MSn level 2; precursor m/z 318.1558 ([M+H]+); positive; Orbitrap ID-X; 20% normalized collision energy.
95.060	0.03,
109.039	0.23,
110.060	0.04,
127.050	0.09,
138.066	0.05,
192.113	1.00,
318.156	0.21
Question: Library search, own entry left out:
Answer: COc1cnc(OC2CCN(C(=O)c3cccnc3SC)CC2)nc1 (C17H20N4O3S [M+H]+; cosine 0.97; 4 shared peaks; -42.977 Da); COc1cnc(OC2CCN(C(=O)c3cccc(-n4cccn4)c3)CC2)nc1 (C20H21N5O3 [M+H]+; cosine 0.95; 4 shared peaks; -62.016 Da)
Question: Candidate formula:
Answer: C15H19N5O3
Question: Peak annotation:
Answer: 192.113 C10H14N3O+, 138.066 C6H8N3O+, 127.050 C5H7N2O2+, 110.060 C6H8NO+, 109.039 C5H5N2O+
Question: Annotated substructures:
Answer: amide, methoxy, piperidine, imidazole, pyrimidine
Question: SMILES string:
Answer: COc1cnc(OC2CCN(C(=O)c3cncn3C)CC2)nc1
